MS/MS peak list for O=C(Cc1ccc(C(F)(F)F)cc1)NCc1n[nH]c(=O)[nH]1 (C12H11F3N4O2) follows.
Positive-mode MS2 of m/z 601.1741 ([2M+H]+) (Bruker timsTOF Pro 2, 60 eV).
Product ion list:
|ProductMz|RelativeIntensity|annotation|
|---:|---:|---:|
|86.035|4|C2H4N3O+|
|98.035|55|C3H4N3O+|
|115.062|100|C3H7N4O+|
Ion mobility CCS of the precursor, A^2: 217.8
